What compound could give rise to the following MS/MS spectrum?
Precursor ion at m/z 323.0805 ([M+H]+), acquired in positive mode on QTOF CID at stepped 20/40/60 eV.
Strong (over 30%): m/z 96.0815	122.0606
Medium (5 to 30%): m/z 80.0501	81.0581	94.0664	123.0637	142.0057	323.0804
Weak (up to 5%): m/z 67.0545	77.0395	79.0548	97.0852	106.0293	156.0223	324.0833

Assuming [M+H]+, subtracting the adduct gives 323.0805 - 1.0073 = 322.0732 Da for the neutral.
Of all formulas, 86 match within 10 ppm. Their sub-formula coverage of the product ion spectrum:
C13H14N4O4S -1.1 ppm, 96%
C10H12F2N4O6 +2.3 ppm, 96%
C15H15ClN2O4 +3.7 ppm, 96%
Fragments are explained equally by C15H15ClN2O4 and C13H14N4O4S; identified formula C15H15ClN2O4 (+3.7 ppm, RDBE 9).
Fragment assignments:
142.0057 C6H5ClNO+, loss of C9H11NO3
122.0606 C7H8NO+, loss of C8H8ClNO3
96.0815 C6H10N+, loss of C9H6ClNO4
94.0664 C6H8N+, loss of C9H8ClNO4
81.0581 C5H7N+, loss of C10H9ClNO4
80.0501 C5H6N+, loss of C10H10ClNO4
For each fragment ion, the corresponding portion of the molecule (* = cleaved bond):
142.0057 *Nc1ccc(O*)c(Cl)c1
122.0606 *C(=O)c1cc(C)[nH]c1C
96.0815 *c1cc(C)[nH]c1C
94.0664 *c1cc(C)[nH]c1C
Structure: Cc1cc(C(=O)Nc2ccc(OCC(=O)O)c(Cl)c2)c(C)[nH]1 (C15H15ClN2O4).
